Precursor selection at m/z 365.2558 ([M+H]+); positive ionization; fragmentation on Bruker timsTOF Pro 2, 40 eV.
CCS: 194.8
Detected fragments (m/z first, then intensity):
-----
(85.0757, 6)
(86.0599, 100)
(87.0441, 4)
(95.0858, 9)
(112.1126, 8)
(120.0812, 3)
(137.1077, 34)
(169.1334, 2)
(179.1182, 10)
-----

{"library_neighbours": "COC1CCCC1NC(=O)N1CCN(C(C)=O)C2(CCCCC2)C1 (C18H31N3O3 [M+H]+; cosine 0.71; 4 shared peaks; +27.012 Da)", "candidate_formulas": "C19H32N4O3 (+3.0 ppm), C17H34F2N4S (+3.6 ppm), C19H32F4N2 (-4.5 ppm); 19 CHNOPSFCl formulas within 10 ppm", "formula": "C19H32N4O3", "groups": "amide", "smiles": "Cc1nc(C2(NC(=O)CCCNC(=O)C(C)(C)C)CCCCCC2)no1"}
